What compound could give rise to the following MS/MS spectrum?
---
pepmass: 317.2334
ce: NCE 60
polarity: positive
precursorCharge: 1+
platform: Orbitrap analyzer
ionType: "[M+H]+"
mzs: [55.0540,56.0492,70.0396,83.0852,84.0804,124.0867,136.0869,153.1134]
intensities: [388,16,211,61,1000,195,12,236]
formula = C18H28N4O
name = 2-CYCLOPENTYL-1-{2-[4-(CYCLOPROPYLMETHYL)-4H-1,2,4-TRIAZOL-3-YL]PIPERIDIN-1-YL}ETHAN-1-ONE
smiles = O=C(CC1CCCC1)N1CCCCC1c1nncn1CC1CC1
